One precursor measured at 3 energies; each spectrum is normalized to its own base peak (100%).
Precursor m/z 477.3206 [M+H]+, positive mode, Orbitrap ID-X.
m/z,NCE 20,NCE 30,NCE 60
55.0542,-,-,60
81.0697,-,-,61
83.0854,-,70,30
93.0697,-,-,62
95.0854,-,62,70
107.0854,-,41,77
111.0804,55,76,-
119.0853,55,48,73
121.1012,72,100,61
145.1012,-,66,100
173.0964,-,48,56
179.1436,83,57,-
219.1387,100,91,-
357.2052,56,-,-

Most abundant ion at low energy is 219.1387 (C14H19O2+); at high energy it is 145.1012 (C11H13+).
fragments: 357.2052 C22H29O4+, 219.1387 C14H19O2+, 179.1436 C12H19O+, 173.0964 C12H13O+, 145.1012 C11H13+, 121.1012 C9H13+, 119.0853 C9H11+, 111.0804 C7H11O+
formula: C28H44O6
smiles: C=C(CC(O)C(C)(O)C1CCC2(O)C3=CC(=O)C4CC(O)C(O)CC4(C)C3CCC12C)C(C)C
name: Ergosta-7,24(28)-dien-6-one, 2,3,14,20,22-pentahydroxy-, (2beta,3beta,5beta,22R)-
main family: Polyporaceae
